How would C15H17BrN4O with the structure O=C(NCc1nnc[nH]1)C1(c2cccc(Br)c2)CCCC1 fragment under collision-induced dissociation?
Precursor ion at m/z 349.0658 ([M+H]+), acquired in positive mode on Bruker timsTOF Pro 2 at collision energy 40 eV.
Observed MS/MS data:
Peak	M/Z	Abund
1	67.0548	3
2	129.0705	2
3	144.0935	9
4	168.9650	100
5	223.0121	27
